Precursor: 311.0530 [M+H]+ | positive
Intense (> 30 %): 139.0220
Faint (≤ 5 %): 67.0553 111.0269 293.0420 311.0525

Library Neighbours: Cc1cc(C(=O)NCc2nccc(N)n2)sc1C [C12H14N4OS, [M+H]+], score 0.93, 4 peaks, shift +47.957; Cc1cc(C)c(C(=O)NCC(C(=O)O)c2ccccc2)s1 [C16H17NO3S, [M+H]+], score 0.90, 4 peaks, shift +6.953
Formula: C13H14N2O3S2
Fragments: 293.0420 C13H13N2O2S2+, 139.0220 C7H7OS+
Smiles: Cc1cc(C(=O)NCc2nc(C(=O)O)c(C)s2)sc1C
Name: 2-{[(4,5-dimethylthiophen-2-yl)formamido]methyl}-5-methyl-1,3-thiazole-4-carboxylic acid
Instrument: Bruker timsTOF Pro 2
Collision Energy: 20/40/60 eV combined
Ccs: 172.1
